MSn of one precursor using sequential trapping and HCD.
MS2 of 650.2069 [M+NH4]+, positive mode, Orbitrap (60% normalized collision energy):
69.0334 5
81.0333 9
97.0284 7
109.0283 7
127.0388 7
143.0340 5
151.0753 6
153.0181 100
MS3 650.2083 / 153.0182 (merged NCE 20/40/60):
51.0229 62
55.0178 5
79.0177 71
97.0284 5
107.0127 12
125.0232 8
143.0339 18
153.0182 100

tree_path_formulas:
C30H36NO15+, minus C23H31NO11 gives C7H5O4+
{"formula": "C30H32O15", "class": "Prenol lipids", "smiles": "CC12CC3(O)OC(O1)C1(COC(=O)c4ccccc4)C3CC21OC1OC(COC(=O)c2cc(O)c(O)c(O)c2)C(O)C(O)C1O", "name": "galloylpaeoniflorin"}
